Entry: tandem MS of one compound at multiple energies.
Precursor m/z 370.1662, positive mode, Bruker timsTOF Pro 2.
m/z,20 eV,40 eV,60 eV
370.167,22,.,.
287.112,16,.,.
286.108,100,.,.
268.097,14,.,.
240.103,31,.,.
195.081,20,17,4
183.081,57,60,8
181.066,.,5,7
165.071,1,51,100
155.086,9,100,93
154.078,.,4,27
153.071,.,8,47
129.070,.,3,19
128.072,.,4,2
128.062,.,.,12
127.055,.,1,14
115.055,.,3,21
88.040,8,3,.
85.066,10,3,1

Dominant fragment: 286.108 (C16H16NO4+) at low energy, 165.071 (C13H9+) at high energy.
ADDUCT	[M+H]+
FORMULA	C21H23NO5
SMILES	c1cccc(-c2ccccc2OCC(=O)N(CC(=O)O)C2CCOCC2)c1
NAME	2-(2-{[1,1'-biphenyl]-2-yloxy}-N-(oxan-4-yl)acetamido)acetic acid
